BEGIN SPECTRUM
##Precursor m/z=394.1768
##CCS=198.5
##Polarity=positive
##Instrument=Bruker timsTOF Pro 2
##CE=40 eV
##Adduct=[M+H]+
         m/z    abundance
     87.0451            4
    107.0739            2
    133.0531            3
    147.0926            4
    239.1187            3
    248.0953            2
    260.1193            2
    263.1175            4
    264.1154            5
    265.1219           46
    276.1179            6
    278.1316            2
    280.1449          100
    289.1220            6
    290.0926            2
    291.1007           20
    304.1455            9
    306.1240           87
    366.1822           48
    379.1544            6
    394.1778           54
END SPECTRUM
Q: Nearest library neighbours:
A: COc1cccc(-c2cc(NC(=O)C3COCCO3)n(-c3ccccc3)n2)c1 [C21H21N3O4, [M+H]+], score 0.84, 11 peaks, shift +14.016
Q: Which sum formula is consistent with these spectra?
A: C22H23N3O4
Q: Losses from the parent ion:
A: CH3 (a methyl radical) to 379.1544; CO (carbon monoxide) to 366.1822
Q: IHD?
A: 13
Q: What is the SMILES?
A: COc1ccccc1-c1cc(NC(=O)C2COCCO2)n(-c2ccc(C)cc2)n1
Q: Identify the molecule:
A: N-[3-(2-methoxyphenyl)-1-(4-methylphenyl)-1H-pyrazol-5-yl]-1,4-dioxane-2-carboxamide
